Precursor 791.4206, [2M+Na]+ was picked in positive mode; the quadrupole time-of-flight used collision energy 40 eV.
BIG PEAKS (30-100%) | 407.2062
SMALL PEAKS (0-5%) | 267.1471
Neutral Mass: 384.2161
Formula: C21H28N4O3
Fragments: 407.2062 C21H28N4NaO3+
Groups: amide; tertiary amine; benzene ring; piperidine
Smiles: CN(C)C(=O)c1cccc(CN2CCCCC2c2nnc(C3CCCO3)o2)c1
Name: N,N-dimethyl-3-[(2-{5-[(2R)-oxolan-2-yl]-1,3,4-oxadiazol-2-yl}piperidin-1-yl)methyl]benzamide
